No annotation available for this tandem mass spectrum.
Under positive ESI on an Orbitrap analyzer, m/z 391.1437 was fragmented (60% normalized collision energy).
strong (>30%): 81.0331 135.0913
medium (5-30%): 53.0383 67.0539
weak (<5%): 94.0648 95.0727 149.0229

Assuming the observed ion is [M+H]+, M is 391.1437 - 1.0073 = 390.1364 Da.
Of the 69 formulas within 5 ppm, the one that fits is C18H22N4O4S (+0.6 ppm, RDBE 10).
Which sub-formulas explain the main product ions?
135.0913 C8H11N2+, loss of C10H12N2O4S
81.0331 C5H5O+, loss of C13H18N4O3S
53.0383 C4H5+, loss of C14H18N4O4S
Proposed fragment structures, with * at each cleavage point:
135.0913 *Cc1nn(C)c2c1CCC2
81.0331 *Cc1ccco1
So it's Cc1noc(C)c1S(=O)(=O)N(Cc1ccco1)Cc1nn(C)c2c1CCC2, which fits C18H22N4O4S.
